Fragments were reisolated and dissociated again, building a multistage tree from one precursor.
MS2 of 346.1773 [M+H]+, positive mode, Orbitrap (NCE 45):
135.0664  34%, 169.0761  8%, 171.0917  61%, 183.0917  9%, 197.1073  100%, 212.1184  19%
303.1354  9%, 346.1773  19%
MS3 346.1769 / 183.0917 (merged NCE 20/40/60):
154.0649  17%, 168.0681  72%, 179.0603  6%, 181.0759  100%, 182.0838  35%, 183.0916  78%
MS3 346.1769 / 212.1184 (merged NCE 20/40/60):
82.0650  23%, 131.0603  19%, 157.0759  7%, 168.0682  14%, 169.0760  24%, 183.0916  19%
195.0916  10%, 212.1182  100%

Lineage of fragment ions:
C19H20N7+, minus C7H9N5 gives C12H11N2+
C19H20N7+, minus C6H6N4 gives C13H14N3+
Question: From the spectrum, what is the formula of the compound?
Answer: C19H19N7
Question: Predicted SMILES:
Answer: Cc1nnc2c(N3CCC(c4ccc5cccnc5n4)CC3)nccn12
